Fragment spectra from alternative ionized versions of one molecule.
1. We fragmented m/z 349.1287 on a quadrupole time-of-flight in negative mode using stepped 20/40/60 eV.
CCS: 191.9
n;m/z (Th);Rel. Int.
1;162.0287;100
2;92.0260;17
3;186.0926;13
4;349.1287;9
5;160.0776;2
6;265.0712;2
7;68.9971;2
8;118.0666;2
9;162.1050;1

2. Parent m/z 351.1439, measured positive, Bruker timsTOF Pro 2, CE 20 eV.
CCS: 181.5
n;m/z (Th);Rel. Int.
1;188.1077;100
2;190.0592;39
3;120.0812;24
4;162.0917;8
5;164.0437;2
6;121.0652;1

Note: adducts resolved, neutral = 350.1360 from 349.1287 as [M-H]-; 350.1366 from 351.1439 as [M+H]+.
1. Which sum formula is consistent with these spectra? C17H17F3N4O
2. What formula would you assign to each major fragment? from the [M-H]- precursor, 186.0926 C12H12NO-, 162.0287 C5H3F3N3-
3. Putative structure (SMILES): CC(Nc1nccc(C(F)(F)F)n1)c1ccc(NC(=O)C2CC2)cc1
4. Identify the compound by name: N-[4-(1-{[4-(trifluoromethyl)pyrimidin-2-yl]amino}ethyl)phenyl]cyclopropanecarboxamide
